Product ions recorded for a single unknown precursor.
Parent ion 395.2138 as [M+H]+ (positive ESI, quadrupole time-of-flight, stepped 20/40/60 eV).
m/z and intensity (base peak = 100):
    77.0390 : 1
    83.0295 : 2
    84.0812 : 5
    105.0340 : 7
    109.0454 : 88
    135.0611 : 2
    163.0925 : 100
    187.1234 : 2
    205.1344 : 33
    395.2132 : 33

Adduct [M+H]+ -> M = 395.2138 - 1.0073 = 394.2065 Da
Mass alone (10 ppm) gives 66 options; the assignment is C24H27FN2O2, error +2.2 ppm, RDBE 12.
Peak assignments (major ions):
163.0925 C11H12F+, loss of C13H16N2O2
109.0454 C7H6F+, loss of C17H22N2O2; fluorobenzyl
105.0340 C7H5O+, loss of C17H23FN2O; benzoyl
84.0812 C5H10N+, loss of C19H18FNO2; tetrahydropyridinium (piperidine type)
Fragment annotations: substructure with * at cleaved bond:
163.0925 *C1(c2cccc(F)c2)CCCC1
105.0340 *C(=O)c1ccccc1
84.0812 *C1CCN(*)CC1
Pretty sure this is N-{1-[1-(3-fluorophenyl)cyclopentanecarbonyl]piperidin-4-yl}benzamide, C24H27FN2O2, SMILES O=C(NC1CCN(C(=O)C2(c3cccc(F)c3)CCCC2)CC1)c1ccccc1.
